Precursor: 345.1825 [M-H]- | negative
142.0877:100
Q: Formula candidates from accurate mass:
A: C12H26N8O2S (-0.5 ppm), C10H28FN6O4P (+1.2 ppm), C19H26N2O4 (+1.5 ppm), C16H27F5O2 (-9.7 ppm); 39 CHNOPSFCl formulas within 10 ppm
Q: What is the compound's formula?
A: C19H26N2O4
Q: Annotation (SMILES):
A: C1(C(=O)O)CC(C)CN(C(=O)NCc2ccccc2OCC2CC2)C1
Q: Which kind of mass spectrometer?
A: Bruker timsTOF Pro 2
Q: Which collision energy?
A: 40 eV
Q: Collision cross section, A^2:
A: 183.2
